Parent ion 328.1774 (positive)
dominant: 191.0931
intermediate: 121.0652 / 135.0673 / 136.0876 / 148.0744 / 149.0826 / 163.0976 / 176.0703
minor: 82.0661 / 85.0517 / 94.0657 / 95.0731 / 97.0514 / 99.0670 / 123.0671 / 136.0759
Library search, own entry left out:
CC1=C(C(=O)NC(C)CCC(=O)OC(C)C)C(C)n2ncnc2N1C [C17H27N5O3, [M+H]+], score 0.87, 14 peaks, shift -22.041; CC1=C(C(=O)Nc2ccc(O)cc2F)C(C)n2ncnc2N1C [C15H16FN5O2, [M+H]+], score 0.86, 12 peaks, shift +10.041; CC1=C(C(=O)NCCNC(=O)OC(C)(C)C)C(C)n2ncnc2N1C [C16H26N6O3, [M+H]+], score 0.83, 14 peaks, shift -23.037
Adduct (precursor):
[M+H]+
Which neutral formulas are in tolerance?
C17H21N5O2 (+1.8 ppm), C10H26FN7S2 (+8.0 ppm), C14H31ClNO3P (-8.8 ppm); 30 CHNOPSFCl formulas within 10 ppm
Proposed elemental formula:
C17H21N5O2
Which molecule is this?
4,5,7-trimethyl-N-(2-phenoxyethyl)-4H,7H-[1,2,4]triazolo[1,5-a]pyrimidine-6-carboxamide
Any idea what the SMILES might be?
CC1=C(C(=O)NCCOc2ccccc2)C(C)n2ncnc2N1C
MS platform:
Bruker timsTOF Pro 2
Which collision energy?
40 eV
CCS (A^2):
183.4
